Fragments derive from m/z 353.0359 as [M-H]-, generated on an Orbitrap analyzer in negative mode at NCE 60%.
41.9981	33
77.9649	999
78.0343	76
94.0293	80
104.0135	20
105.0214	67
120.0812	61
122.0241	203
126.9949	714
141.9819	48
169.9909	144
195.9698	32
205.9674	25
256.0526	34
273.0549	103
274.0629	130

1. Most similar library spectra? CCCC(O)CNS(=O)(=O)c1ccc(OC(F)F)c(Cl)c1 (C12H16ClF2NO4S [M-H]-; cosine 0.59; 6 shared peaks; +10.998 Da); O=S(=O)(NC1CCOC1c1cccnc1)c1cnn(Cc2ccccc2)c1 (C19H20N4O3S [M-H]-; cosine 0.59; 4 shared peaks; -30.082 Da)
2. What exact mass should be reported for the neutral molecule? 354.0441
3. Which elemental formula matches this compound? C15H15ClN2O4S
4. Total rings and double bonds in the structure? 9
5. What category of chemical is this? Benzene and substituted derivatives / Anilides
6. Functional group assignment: amide, phenol, sulfonamide, benzene ring, aryl chloride
7. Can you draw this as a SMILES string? Cc1cccc(C)c1NC(=O)c1cc(S(N)(=O)=O)c(Cl)cc1O
8. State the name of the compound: Xipamide
